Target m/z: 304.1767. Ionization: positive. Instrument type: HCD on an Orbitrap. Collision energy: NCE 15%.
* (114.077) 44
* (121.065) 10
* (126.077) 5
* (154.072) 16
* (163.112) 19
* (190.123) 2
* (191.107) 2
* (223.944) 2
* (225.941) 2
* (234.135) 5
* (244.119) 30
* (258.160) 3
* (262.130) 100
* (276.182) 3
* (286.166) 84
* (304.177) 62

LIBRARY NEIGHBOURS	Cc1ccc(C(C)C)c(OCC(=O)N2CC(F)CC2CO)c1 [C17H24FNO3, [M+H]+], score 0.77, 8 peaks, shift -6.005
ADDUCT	[M+H]+
CANDIDATE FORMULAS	C15H21N5O2 (-0.3 ppm), C15H29NOS2 (+1.2 ppm), C10H24F3N5S (-3.4 ppm); 9 CHNOPSFCl formulas within 5 ppm
FORMULA	C15H21N5O2
SMILES	CCn1nnc(NC(=O)COc2cc(C)ccc2C(C)C)n1
